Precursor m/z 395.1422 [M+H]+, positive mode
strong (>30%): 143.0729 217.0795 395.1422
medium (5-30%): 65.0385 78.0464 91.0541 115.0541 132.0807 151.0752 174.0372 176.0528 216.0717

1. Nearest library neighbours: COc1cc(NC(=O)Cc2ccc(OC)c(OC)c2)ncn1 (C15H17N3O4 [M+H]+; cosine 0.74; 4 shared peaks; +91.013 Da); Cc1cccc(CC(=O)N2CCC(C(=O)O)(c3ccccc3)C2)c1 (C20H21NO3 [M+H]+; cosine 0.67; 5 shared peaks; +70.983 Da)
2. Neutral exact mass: 394.1351
3. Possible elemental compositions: C22H22N2O3S (-0.5 ppm), C25H18F4 (+1.2 ppm), C11H19FN8O7 (-2.9 ppm); 73 CHNOPSFCl formulas within 5 ppm
4. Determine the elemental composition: C22H22N2O3S
5. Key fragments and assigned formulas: 217.0795 C12H13N2S+; 176.0528 C10H10NS+; 174.0372 C10H8NS+; 151.0752 C9H11O2+; 143.0729 C10H9N+; 132.0807 C9H10N+; 91.0541 C7H7+; 78.0464 C6H6+
6. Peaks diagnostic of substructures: 91.0541 = benzyl/tropylium
7. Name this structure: 2-(3,5-DIMETHOXYPHENYL)-1-[5-(2-METHYL-1,3-THIAZOL-4-YL)-2,3-DIHYDRO-1H-INDOL-1-YL]ETHAN-1-ONE
8. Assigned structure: COc1cc(CC(=O)N2CCc3cc(-c4csc(C)n4)ccc32)cc(OC)c1
9. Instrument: Orbitrap ID-X, MSn scans merged into one pseudo-MS2
10. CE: NCE 20/40/45/60 merged
